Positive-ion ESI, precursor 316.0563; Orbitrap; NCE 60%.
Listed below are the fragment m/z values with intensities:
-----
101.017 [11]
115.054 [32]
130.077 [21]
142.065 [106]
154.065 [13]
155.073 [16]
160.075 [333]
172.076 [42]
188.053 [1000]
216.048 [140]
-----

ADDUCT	[M+H]+
FORMULA	C15H13N3OS2
SMILES	Cc1cc(SCC(=O)Nc2nccs2)nc2ccccc12
